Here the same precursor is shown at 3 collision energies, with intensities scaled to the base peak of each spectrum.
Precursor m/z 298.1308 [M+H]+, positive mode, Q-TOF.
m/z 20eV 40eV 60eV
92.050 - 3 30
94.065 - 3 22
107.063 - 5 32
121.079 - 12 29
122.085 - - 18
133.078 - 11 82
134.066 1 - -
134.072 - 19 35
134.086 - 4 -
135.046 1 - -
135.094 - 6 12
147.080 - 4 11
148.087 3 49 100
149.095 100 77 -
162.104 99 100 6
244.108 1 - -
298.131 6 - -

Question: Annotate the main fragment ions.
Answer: 162.104 C9H12N3+, 148.087 C8H10N3+, 135.094 C8H11N2+, 134.072 C7H8N3+, 133.078 C8H9N2+, 122.085 C7H10N2+, 121.079 C7H9N2+, 107.063 C6H7N2+
Question: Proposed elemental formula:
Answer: C15H15N5O2
Question: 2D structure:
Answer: Cc1ncc2c(n1)CN(Cc1nnc(-c3ccco3)o1)CC2
